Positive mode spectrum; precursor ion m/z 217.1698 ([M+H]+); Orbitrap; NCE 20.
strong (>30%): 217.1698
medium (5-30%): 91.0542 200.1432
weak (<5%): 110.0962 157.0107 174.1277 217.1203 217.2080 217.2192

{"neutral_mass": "216.1626", "candidate_formulas": "C14H20N2 (-0.6 ppm)", "formula": "C14H20N2", "fragments": "200.1432 C14H18N+; 174.1277 C12H16N+; 91.0542 C7H7+", "diagnostic_ions": "91.0542 = benzyl/tropylium", "smiles": "C12CCC(CC(N)C1)N2Cc1ccccc1", "name": "8-benzyl-8-azabicyclo[3.2.1]octan-3-amine"}
